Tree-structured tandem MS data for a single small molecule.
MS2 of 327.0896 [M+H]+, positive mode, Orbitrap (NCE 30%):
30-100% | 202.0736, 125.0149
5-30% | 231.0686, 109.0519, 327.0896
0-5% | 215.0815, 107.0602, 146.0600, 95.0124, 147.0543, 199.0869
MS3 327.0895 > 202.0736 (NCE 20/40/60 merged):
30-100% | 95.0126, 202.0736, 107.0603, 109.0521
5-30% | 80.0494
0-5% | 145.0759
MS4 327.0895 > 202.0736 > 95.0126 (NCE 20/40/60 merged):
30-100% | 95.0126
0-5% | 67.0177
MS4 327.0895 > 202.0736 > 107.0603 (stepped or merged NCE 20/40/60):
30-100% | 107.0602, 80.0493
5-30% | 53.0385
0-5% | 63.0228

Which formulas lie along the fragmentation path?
C18H16ClN2O2+ -(C7H6Cl)-> C11H10N2O2+ -(C6H7N2)-> C5H3O2+
C18H16ClN2O2+ -(C7H6Cl)-> C11H10N2O2+ -(C5H3O2)-> C6H7N2+
Write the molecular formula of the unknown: C18H15ClN2O2. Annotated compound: N-{4-[(4-chlorobenzyl)amino]phenyl}furan-2-carboxamide. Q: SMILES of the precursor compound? c1cc(NC(=O)c2ccco2)ccc1NCc1ccc(Cl)cc1.
